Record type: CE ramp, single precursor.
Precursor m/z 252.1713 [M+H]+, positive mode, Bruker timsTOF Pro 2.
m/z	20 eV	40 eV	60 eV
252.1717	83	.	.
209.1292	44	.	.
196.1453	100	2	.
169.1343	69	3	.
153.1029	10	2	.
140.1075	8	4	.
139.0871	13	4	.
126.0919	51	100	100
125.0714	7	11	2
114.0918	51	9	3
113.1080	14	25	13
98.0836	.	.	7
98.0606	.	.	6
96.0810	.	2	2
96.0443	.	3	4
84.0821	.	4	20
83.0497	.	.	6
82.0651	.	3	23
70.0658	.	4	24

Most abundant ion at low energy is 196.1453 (C10H18N3O+); at high energy it is 126.0919 (C7H12NO+).
FRAGMENTS: 209.1292 C11H17N2O2+, 196.1453 C10H18N3O+, 169.1343 C9H17N2O+, 153.1029 C8H13N2O+, 139.0871 C7H11N2O+, 126.0919 C7H12NO+, 125.0714 C6H9N2O+, 114.0918 C6H12NO+
FORMULA: C13H21N3O2
SMILES: CCC(=O)N1CCCN(Cc2cc(C)on2)CC1
